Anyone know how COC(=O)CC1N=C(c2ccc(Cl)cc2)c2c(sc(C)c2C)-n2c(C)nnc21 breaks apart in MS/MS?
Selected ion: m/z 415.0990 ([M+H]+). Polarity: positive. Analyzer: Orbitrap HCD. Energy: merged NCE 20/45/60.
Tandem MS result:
strong (>30%): 119.0851 238.0563 341.0625 342.0702 383.0731 415.0993
medium (5-30%): 91.0541 135.0800 138.9945 139.0211 177.0483 204.0593 218.0750 246.0698 272.0297 273.0256 287.0532 289.0567 314.0520 355.0777
